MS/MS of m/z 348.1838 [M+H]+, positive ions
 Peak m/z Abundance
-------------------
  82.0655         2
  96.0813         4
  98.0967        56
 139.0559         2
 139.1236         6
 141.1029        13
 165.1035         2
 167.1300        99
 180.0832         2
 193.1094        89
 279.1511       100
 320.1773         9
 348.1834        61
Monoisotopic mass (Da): 347.1758
What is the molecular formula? C17H22FN5O2
Label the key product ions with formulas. 279.1511 C15H20FN2O2+; 141.1029 C7H13N2O+; 139.1236 C8H15N2+; 98.0967 C6H12N+; 96.0813 C6H10N+
Please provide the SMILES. COc1cc(F)cc(CNC(=O)N2CCCC(Cn3ccnn3)C2)c1
Compound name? N-[(3-fluoro-5-methoxyphenyl)methyl]-3-[(1H-1,2,3-triazol-1-yl)methyl]piperidine-1-carboxamide
Instrument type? Bruker timsTOF Pro 2
Collision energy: 20 eV
CCS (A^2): 181.4
